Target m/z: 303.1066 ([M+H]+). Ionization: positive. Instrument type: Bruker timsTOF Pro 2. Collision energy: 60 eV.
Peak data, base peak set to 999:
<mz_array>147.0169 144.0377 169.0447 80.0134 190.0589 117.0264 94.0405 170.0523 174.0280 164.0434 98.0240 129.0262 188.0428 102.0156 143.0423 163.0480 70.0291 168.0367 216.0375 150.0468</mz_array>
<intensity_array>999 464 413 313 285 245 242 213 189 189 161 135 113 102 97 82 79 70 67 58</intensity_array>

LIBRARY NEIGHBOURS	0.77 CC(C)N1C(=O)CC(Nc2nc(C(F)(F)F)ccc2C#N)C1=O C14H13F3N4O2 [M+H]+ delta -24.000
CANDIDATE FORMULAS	C12H13F3N4O2 (+0.9 ppm), C16H21Cl2F (-3.7 ppm), C8H20FN4O3PS (+5.1 ppm), C14H14N4O4 (-7.2 ppm); 50 CHNOPSFCl formulas within 10 ppm
FORMULA	C12H13F3N4O2
PRECURSOR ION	C12H14F3N4O2+
FRAGMENTS	190.0589 C7H7F3N3+, 147.0169 C5H2F3N2+, 80.0134 C4H2NO+
SMILES	CC(C)N1C(=O)CC(Nc2nccc(C(F)(F)F)n2)C1=O
